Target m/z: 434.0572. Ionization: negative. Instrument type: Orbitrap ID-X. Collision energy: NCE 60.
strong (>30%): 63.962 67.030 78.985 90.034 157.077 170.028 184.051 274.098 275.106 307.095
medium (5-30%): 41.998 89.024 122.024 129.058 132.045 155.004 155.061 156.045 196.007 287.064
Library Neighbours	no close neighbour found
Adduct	[M+Cl]-
Candidate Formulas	C16H15F2N3O7 (0.0 ppm), C10H22ClF3N5O2PS (+1.4 ppm), C19H17N3O5S (-2.7 ppm), C16H19Cl2N5O3 (+3.3 ppm); 97 CHNOPSFCl formulas within 5 ppm
Formula	C19H17N3O5S
Fragments	274.098 C17H12N3O-, 170.028 C7H8NO2S-, 78.985 CH3O2S-
Smiles	CS(=O)(=O)c1cc(NC(=O)c2ccc(Cn3cccn3)cc2)cc(C(=O)O)c1
